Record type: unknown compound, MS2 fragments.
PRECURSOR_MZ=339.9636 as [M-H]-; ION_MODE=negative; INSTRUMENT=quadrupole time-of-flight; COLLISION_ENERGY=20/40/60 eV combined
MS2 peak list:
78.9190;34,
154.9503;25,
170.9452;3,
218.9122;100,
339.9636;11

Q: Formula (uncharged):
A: C13H12BrNO3S
Q: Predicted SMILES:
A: Cc1ccc(O)c(NS(=O)(=O)c2ccc(Br)cc2)c1
